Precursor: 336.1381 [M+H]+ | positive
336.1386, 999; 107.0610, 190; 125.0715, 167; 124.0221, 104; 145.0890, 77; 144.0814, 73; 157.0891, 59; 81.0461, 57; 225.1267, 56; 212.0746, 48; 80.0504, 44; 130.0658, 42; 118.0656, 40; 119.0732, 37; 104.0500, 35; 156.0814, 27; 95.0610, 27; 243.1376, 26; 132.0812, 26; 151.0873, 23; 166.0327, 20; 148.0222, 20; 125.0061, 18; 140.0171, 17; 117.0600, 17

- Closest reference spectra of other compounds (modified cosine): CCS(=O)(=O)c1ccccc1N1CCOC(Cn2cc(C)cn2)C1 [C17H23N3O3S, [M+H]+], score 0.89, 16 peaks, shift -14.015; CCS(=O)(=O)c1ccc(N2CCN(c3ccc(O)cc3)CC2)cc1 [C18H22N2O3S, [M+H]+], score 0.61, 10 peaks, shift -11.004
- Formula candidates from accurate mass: C16H21N3O3S (+1.4 ppm), C11H16F3N7O2 (-2.8 ppm), C10H23F2N3O5S (-5.4 ppm), C15H24Cl2FN3 (-6.9 ppm); 57 CHNOPSFCl formulas within 10 ppm
- Write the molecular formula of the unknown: C16H21N3O3S
- Precursor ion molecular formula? C16H22N3O3S+
- Mass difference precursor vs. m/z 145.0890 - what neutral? C6H11N2O3S
- Does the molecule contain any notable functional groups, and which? sulfone, aniline nitrogen, benzene ring, morpholine, pyrazole
- Give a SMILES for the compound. c1ccc(N2CCOC(Cn3cccn3)C2)c(S(=O)(=O)CC)c1
- MS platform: Bruker timsTOF Pro 2
- Collision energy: 20/40/60 eV combined
- Collision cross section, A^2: 169.9
